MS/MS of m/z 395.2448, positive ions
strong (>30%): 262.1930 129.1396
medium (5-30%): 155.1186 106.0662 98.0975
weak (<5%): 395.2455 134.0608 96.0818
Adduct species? [M+H]+. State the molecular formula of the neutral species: C23H30N4O2. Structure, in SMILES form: CN(CC1CCCN(C(=O)c2[nH]ccc2C2CC2)C1)C(=O)c1[nH]ccc1C1CC1. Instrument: Bruker timsTOF Pro 2. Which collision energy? stepped 20/40/60 eV. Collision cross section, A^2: 201.2.
